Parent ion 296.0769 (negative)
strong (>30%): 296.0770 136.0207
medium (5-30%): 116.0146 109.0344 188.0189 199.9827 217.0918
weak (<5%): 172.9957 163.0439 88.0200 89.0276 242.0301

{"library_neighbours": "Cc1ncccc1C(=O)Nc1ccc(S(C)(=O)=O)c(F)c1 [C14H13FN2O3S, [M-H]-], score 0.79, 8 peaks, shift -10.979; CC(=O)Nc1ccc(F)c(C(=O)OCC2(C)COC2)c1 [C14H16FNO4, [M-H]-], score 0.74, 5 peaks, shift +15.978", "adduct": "[M-H]-", "candidate_formulas": "C14H16FNO3S (+2.3 ppm), C9H11F4N5O2 (-2.4 ppm), C11H15ClF3N3O (-4.7 ppm), C12H13F2N5S (-6.0 ppm), C9H11N7O5 (+6.8 ppm); 38 CHNOPSFCl formulas within 10 ppm", "formula": "C14H16FNO3S", "smiles": "CS(=O)(=O)c1ccc(NC(=O)C2CC=CCC2)cc1F", "instrument": "Bruker timsTOF Pro 2", "collision_energy": "stepped 20/40/60 eV", "ccs": "169.8"}
